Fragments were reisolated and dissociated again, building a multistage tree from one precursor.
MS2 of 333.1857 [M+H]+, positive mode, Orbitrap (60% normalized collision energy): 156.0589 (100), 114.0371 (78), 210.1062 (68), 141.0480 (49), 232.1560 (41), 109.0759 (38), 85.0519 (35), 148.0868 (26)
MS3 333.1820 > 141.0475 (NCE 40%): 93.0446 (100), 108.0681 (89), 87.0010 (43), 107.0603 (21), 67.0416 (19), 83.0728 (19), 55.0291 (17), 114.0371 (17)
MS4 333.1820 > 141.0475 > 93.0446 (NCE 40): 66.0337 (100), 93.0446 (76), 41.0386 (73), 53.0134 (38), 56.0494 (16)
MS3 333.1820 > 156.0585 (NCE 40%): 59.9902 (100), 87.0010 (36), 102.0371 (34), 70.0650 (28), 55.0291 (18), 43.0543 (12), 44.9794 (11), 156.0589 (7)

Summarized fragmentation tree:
C16H25N6S+ -(C10H16N4)-> C6H9N2S+ -(CH4S)-> C5H5N2+
C16H25N6S+ -(C10H15N3)-> C6H10N3S+
1. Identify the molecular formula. C16H24N6S
2. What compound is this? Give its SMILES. Cc1cnc(N(C)C2CCCN(c3nc(C(C)C)ns3)C2)nc1
